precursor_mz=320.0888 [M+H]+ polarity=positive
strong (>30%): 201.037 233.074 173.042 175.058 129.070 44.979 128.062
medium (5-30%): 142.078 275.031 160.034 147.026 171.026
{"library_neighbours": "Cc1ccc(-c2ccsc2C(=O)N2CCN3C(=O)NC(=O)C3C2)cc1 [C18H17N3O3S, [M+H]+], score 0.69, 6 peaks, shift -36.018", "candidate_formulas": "C15H17N3OS2 (+0.7 ppm), C12H18FN3O2S2 (-2.9 ppm), C11H18Cl2F3N3 (-4.6 ppm), C20H14FNS (-4.9 ppm); 32 CHNOPSFCl formulas within 5 ppm", "formula": "C15H17N3OS2", "groups": "amide, benzene ring, thiophene", "name": "N-ethyl-2-[(5-methyl-4-phenyl-3-thienyl)carbonyl]hydrazinecarbothioamide", "smiles": "CCNC(=S)NNC(=O)c1csc(C)c1-c1ccccc1", "instrument": "Orbitrap ID-X, MSn scans merged into one pseudo-MS2", "collision_energy": "stepped or merged NCE 15/20/40/60"}
